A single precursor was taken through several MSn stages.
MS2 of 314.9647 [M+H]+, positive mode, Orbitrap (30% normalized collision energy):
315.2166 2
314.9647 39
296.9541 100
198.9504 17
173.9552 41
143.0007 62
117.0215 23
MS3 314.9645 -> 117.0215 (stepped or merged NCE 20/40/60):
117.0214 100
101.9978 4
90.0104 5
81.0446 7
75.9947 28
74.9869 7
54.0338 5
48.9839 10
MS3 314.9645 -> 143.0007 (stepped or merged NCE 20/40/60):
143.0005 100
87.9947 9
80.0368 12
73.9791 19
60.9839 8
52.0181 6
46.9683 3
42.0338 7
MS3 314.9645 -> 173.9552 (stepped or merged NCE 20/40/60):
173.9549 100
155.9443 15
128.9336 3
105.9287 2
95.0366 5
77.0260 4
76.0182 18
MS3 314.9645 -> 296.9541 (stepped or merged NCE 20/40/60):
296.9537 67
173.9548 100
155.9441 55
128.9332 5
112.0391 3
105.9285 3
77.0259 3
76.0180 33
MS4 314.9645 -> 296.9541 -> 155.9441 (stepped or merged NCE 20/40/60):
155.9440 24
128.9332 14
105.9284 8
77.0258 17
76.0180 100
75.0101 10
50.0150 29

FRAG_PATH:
C10H9BrClN4O+ -(C6H3BrN2O)-> C4H6ClN2+
C10H9BrClN4O+ -(C5H5BrN2)-> C5H4ClN2O+
C10H9BrClN4O+ -(H2O)-> C10H7BrClN4+ -(C5H4ClN3)-> C5H3BrN+
Formula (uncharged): C10H8BrClN4O. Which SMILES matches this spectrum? Cn1ncc(Cl)c1C(=O)Nc1ccc(Br)cn1.
